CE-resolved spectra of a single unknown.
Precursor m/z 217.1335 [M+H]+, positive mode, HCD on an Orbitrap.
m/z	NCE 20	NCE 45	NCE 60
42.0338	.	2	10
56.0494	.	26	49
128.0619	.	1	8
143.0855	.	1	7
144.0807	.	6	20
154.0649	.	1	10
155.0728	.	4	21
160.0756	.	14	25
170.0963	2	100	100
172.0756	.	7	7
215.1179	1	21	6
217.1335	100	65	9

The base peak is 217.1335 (C13H17N2O+) when the collision energy is low and 170.0963 (C12H12N+) when it is high.
Question: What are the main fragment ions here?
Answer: 170.0963 C12H12N+; 160.0756 C10H10NO+; 155.0728 C11H9N+; 154.0649 C11H8N+; 144.0807 C10H10N+; 56.0494 C3H6N+
Question: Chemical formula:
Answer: C13H16N2O
Question: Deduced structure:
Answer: Cc1ccc2c(c1)C1(CCNCC1)C(=O)N2
